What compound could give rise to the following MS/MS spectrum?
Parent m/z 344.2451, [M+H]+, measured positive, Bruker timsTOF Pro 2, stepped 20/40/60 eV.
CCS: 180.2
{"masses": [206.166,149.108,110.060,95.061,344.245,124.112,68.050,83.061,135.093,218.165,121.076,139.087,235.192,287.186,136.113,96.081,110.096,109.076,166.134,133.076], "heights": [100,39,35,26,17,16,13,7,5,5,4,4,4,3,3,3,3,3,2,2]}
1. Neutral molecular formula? C19H29N5O
2. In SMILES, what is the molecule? Cc1noc(C)c1CNCC1CCCN(C2CC2)C1c1ccnn1C
